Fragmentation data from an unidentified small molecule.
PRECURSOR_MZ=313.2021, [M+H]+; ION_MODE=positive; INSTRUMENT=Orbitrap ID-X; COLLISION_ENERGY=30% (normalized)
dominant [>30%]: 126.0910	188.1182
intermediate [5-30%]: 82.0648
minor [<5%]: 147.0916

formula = C18H24N4O
smiles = c1cccc(-n2nc(C)cc2C)c1NC(=O)CCC1CCNC1
